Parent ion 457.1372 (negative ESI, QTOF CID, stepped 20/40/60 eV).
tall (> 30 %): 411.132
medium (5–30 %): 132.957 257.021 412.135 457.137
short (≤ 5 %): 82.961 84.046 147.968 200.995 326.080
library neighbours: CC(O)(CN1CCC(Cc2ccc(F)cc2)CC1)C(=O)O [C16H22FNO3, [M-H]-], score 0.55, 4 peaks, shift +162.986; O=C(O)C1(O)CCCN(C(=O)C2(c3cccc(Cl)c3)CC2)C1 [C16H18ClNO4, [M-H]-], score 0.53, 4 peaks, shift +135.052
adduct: [M+HCOO]-
formula: C15H23F3N4O4S
precursor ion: C16H24F3N4O6S-
fragments: 411.132 C15H22F3N4O4S-; 200.995 C4H4F3N2O2S-; 132.957 CF3O2S-
name: 2-oxo-N-(1-trifluoromethanesulfonylpiperidin-4-yl)-[1,3'-bipyrrolidine]-1'-carboxamide
smiles: O=C(NC1CCN(S(=O)(=O)C(F)(F)F)CC1)N1CCC(N2CCCC2=O)C1
